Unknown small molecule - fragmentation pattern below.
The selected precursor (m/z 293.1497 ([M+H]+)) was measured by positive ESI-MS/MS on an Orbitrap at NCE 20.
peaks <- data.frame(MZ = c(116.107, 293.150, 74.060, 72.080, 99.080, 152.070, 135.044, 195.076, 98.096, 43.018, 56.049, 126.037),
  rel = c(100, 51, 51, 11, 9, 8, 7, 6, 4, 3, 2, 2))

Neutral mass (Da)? 292.1423. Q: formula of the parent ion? C15H21N2O4+. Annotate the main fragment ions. 195.076 C9H11N2O3+; 152.070 C8H10NO2+; 135.044 C8H7O2+; 116.107 C6H14NO+; 99.080 C6H11O+; 98.096 C6H12N+; 74.060 C3H8NO+; 72.080 C4H10N+. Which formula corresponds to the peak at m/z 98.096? C6H12N+. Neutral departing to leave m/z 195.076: C6H10O. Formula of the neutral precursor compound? C15H20N2O4. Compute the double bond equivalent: 7. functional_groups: carboxylic acid, urea, benzene ring. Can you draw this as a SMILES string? CC1CC(NC(=O)NCc2cccc(C(=O)O)c2)C(C)O1.
